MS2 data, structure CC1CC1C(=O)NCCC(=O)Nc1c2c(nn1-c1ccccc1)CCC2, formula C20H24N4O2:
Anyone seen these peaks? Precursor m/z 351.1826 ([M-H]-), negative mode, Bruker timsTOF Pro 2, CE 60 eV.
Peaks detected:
# INTENSE (above 30% of base peak)
198.1031
# MODERATE (5-30%)
78.0214; 92.0500; 98.0600; 117.0463; 143.0643 [C9H7N2-]; 224.0816
# FAINT (below 5%)
93.0341; 105.0474 [C6H5N2-]; 142.0647; 157.0799 [C10H9N2-]; 194.0774; 196.0401; 206.0719
Collision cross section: 191.0
